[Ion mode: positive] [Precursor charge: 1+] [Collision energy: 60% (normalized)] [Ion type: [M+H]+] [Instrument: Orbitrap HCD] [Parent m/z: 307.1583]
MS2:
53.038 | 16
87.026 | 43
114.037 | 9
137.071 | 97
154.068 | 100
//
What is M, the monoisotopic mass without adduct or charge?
306.1514
Formula, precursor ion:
C15H23N4OS+
Product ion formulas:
154.068 C8H12NS+, 137.071 C7H9N2O+, 114.037 C5H8NS+
Q: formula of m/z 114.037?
C5H8NS+
Which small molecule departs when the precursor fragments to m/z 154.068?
C7H11N3O
Which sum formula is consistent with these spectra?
C15H22N4OS
Compute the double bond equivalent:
7
Substructures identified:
amide; pyrazole; thiazole
Report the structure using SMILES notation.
c1(C(C)(C)NC(=O)c2c(C)nn(C)c2C)nc(C)c(C)s1
